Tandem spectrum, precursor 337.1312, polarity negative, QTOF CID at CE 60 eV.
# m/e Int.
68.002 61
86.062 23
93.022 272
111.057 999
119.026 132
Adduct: [M-H]-
Formula: C18H18N4O3
Precursor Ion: C18H17N4O3-
Rdbe: 12
Smiles: CCCc1nc(C(NC(=O)c2ccc(O)nc2)c2ccccc2)no1
